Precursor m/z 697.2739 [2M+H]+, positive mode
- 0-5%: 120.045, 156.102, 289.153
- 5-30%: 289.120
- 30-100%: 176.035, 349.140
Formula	C17H20N2O6
Fragments	349.140 C17H21N2O6+, 289.120 C15H17N2O4+, 176.035 C9H6NO3+
Groups	ester, amide, alcohol, methoxy, benzene ring, piperidine
Smiles	COC(=O)C(O)C1CCN(C(=O)c2cccc3c2oc(=O)n3C)CC1
Instrument	Bruker timsTOF Pro 2
Collision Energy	60 eV
Ccs	257.2
